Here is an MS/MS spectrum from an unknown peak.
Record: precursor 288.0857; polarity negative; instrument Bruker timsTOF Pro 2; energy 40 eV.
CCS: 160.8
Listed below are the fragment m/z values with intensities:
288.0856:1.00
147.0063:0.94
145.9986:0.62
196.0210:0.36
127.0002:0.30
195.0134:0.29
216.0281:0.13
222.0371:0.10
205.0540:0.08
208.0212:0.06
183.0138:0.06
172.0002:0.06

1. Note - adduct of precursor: [M-H]-
2. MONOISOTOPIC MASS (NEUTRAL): 289.0926
3. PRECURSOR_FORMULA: C13H13F3NO3-
4. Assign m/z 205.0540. C11H8FNO2-
5. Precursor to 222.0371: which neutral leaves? C2H7FO
6. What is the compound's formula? C13H14F3NO3
7. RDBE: 6
8. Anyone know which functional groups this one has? amide; phenol; benzene ring; aryl fluoride
9. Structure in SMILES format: CC1CCOCCN1C(=O)c1cc(F)c(F)c(O)c1F
